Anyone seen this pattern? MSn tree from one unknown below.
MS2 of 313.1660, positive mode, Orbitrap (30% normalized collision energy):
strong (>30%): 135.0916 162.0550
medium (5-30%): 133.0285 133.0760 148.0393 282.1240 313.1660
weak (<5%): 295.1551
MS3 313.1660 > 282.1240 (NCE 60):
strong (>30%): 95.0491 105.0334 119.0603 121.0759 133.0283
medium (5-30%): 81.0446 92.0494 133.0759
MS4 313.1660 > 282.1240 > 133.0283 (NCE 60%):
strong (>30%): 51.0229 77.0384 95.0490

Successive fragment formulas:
C17H21N4O2+ -(CH5N)-> C16H16N3O2+ -(C8H11N3)-> C8H5O2+
adduct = [M+H]+
formula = C17H20N4O2
smiles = CNC(=O)c1cccc(C(=O)N2CCCCC2c2ccn[nH]2)c1
